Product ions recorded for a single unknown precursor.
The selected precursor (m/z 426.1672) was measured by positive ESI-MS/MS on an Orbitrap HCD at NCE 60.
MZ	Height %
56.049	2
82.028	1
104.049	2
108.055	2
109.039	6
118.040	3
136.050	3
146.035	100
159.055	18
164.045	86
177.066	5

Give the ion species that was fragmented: [M+H]+
Which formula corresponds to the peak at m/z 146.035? C7H4N3O+
From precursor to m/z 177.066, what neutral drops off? C14H11N5
From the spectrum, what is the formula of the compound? C23H19N7O2
Detected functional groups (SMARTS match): amide, benzene ring, pyrazole, pyrimidine
Translate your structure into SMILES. Cc1cc(NC(=O)c2nn(C)c3ccccc23)ccc1NC(=O)c1cnn2cccnc12
